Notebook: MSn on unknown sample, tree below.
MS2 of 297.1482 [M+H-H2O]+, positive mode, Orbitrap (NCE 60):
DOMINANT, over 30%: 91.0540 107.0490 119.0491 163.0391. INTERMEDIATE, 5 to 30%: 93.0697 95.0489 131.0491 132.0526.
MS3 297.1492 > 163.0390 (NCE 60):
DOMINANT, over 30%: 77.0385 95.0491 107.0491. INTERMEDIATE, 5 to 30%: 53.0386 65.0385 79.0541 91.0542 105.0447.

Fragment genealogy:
C19H21O3+ -(C10H14)-> C9H7O3+
Proposed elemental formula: C19H22O4
Which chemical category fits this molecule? Prenol lipids / Terpene lactones
What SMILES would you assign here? CC(C)=CC(O)CC(C)=CCOc1ccc2ccc(=O)oc2c1
What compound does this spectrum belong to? Anisocoumarin h
